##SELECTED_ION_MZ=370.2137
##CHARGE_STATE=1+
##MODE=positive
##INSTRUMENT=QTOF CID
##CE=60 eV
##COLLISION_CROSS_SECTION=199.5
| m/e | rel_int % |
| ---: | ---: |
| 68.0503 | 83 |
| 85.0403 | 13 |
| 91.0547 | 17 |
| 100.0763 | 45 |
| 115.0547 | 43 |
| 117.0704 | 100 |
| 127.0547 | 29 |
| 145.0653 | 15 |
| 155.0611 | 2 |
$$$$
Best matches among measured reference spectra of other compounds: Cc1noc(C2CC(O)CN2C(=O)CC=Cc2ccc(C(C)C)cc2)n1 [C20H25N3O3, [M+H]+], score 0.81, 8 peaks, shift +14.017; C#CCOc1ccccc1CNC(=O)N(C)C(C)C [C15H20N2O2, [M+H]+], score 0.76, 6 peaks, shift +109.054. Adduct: [M+H]+. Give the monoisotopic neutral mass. 369.2052. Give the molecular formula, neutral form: C21H27N3O3. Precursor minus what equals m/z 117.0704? C12H19N3O3. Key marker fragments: 91.0547 = benzyl/tropylium. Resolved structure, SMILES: COC1CC(c2nnc(C)o2)N(C(=O)CC=Cc2ccc(C(C)C)cc2)C1.
